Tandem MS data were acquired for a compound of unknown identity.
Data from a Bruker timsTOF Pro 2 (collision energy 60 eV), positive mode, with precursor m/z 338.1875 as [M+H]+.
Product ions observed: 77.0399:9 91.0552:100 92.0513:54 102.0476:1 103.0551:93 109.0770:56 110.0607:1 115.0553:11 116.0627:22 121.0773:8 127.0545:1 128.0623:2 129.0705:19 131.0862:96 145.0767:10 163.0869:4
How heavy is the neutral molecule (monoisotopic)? 337.1790. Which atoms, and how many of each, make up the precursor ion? C20H24N3O2+. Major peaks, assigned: 131.0862 C10H11+, 109.0770 C6H9N2+, 103.0551 C8H7+, 92.0513 C6H6N+, 91.0552 C7H7+. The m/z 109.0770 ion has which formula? C6H9N2+. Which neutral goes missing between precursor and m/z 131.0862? C10H13N3O2. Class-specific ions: 77.0399 = phenyl. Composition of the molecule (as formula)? C20H23N3O2. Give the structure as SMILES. Cc1cccc(NC(=O)CCNC(=O)C2(c3ccccc3)CCC2)n1. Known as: N-(6-methylpyridin-2-yl)-3-[(1-phenylcyclobutyl)formamido]propanamide.
